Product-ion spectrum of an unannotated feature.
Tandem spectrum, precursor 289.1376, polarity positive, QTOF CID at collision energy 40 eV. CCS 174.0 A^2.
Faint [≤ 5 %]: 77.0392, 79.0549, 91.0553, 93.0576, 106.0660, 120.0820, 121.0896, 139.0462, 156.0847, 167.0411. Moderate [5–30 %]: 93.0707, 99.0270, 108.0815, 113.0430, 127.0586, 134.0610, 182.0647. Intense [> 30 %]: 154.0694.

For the [M+H]+ case the neutral comes to 289.1376 - 1.0073 = 288.1303 Da.
With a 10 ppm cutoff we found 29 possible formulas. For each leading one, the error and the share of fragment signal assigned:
C13H21FN2O2S -1.6 ppm, 99%
C16H20N2OS +2.4 ppm, 99%
C14H25O2PS -3.3 ppm, 26%
C9H17FN8S +7.7 ppm, 88%
C13H24N2OS2 -9.3 ppm, 95%
Result: C16H20N2OS (+2.4 ppm, RDBE 8). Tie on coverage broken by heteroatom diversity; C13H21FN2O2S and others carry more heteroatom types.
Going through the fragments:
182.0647 C9H12NOS+, loss of C7H9N
154.0694 C8H12NS+, loss of C8H9NO
139.0462 C7H9NS+, loss of C9H12NO
134.0610 C8H8NO+, loss of C8H13NS
108.0815 C7H10N+, loss of C9H11NOS
93.0707 C7H9+, loss of C9H12N2OS
91.0553 C7H7+, loss of C9H14N2OS
This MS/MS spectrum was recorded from Cc1cccc(NC(=O)Cc2nc(C(C)(C)C)cs2)c1, which has the formula C16H20N2OS.
